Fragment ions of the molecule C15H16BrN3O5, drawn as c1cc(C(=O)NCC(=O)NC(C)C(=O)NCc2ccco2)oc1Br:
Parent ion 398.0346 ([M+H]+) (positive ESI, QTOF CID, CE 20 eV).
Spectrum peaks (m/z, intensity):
81.034 | 100 <C5H5O+>; 98.060 | 13 <C5H8NO+>; 101.071 | 3 <C4H9N2O+>; 155.046 | 6 <C6H7N2O3+>; 169.098 | 37 <C8H13N2O2+>; 201.950 | 8 <C6H5BrNO2+>; 229.945 | 36 <C7H5BrNO3+>; 272.987 | 9 <C9H10BrN2O3+>; 300.982 | 17 <C10H10BrN2O4+>; 309.971 | 3
